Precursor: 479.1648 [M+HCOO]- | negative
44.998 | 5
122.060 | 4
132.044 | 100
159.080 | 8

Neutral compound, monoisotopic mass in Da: 434.1664
Formula: C25H26N2O3S
Structure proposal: C1COCCC1(C(=O)Nc1ccc(CC(=O)NCc2cccs2)cc1)c1ccccc1
Which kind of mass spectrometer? Orbitrap ID-X
CE: NCE 60
